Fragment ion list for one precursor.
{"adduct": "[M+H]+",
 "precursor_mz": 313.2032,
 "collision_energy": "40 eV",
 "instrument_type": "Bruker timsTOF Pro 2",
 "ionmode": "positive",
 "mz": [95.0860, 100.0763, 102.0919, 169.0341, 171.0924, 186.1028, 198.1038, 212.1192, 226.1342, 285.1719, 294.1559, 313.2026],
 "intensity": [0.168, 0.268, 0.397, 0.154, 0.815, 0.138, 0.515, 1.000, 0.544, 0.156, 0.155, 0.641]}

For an [M+H]+ ion, the uncharged species has mass 313.2032 - 1.0073 = 312.1959 Da.
For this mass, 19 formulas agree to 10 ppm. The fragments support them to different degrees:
C18H24N4O +2.9 ppm, 93%
C8H22F2N10O +4.2 ppm, 93%
C10H28N6O3S +5.0 ppm, 89%
Result: C18H24N4O (+2.9 ppm, RDBE 9). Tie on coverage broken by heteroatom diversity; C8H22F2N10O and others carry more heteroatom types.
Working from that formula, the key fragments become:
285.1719 C16H21N4O+, loss of ethylene (C2H4)
226.1342 C14H16N3+, loss of C4H9NO
212.1192 C13H14N3+, loss of C5H11NO
198.1038 C12H12N3+, loss of C6H13NO
186.1028 C11H12N3+, loss of C7H13NO
171.0924 C11H11N2+, loss of C7H14N2O
102.0919 C5H12NO+, loss of C13H13N3
100.0763 C5H10NO+, loss of C13H15N3
95.0860 C7H11+, loss of C11H14N4O
Q: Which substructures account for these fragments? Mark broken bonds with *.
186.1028 *N(*)c1ccnc(Cc2ccccc2)n1
171.0924 *c1ccnc(Cc2ccccc2)n1
Output: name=2-[4-(2-benzylpyrimidin-4-yl)-1,4-diazepan-1-yl]ethan-1-ol; formula=C18H24N4O; smiles=OCCN1CCCN(c2ccnc(Cc3ccccc3)n2)CC1
